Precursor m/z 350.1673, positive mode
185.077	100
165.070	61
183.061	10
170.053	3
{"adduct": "[M+H]+", "neutral_mass": "349.1590", "formula": "C21H20FN3O", "fragments": "185.077 C13H10F+; 183.061 C13H8F+; 165.070 C13H9+", "smiles": "O=C(NC(c1ccccc1)c1ccc(F)cc1)C1CCCc2[nH]cnc21", "instrument": "Bruker timsTOF Pro 2", "collision_energy": "40 eV", "ccs": "191.9"}
